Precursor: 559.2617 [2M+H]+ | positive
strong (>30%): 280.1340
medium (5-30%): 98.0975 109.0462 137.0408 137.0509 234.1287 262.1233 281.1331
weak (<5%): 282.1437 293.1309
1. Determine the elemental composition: C15H18FNO3
2. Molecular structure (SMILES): Cc1cc(F)cc(C(=O)N2CCCC(C)C2C(=O)O)c1
3. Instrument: Bruker timsTOF Pro 2
4. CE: stepped 20/40/60 eV
5. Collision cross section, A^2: 228.3
